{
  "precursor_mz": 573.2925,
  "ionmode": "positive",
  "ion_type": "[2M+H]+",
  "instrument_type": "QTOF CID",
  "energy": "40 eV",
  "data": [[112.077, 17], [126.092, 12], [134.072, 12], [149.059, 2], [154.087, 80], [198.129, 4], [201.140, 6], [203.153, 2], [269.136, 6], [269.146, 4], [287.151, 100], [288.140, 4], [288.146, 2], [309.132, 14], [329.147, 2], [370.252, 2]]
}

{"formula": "C15H18N4O2", "groups": "amide, benzene ring, piperidine, pyrazole", "smiles": "CC(=O)N1CCCC(C(=O)Nc2ccc3c[nH]nc3c2)C1", "name": "1-acetyl-N-(2H-indazol-6-yl)piperidine-3-carboxamide"}
